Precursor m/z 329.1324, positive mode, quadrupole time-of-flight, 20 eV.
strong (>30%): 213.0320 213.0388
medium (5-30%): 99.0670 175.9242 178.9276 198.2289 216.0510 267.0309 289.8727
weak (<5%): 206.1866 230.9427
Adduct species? [M+H]+
What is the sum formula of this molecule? C18H20N2O2S
Q: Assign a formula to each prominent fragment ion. 213.0388 C13H9OS+; 99.0670 C5H9NO+
Any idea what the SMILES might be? CC(NC(=O)c1ccccc1Sc1ccccc1)C(=O)N(C)C
